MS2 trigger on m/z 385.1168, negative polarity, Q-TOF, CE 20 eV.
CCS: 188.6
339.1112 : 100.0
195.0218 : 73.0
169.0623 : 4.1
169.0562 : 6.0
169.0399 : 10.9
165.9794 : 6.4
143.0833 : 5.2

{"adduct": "[M+HCOO]-", "candidate_formulas": "C16H21ClN2O4 (-1.1 ppm), C14H25FO4S2 (+2.3 ppm), C14H20N4O4S (-5.7 ppm), C8H19F3N4O7 (-5.8 ppm), C14H22F2O5S (+8.8 ppm); 72 CHNOPSFCl formulas within 10 ppm", "formula": "C16H21ClN2O4", "neutral_losses": "CH2O2 (formic acid from the adduct) to 339.1112", "groups": "amide; methoxy; benzene ring; pyrrolidine; aryl chloride", "smiles": "CCOc1c(Cl)cccc1CC(=O)N1CC(OC)CC1C(N)=O"}
